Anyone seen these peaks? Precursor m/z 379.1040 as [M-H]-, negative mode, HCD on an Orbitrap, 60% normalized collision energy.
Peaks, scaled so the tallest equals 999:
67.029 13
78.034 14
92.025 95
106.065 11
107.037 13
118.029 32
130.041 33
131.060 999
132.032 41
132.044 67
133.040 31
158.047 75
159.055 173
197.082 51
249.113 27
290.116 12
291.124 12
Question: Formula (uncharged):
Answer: C19H16N4O5
Question: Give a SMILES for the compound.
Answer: O=C(O)Cc1ccc(Nc2nccc(Nc3ccc(O)c(C(=O)O)c3)n2)cc1
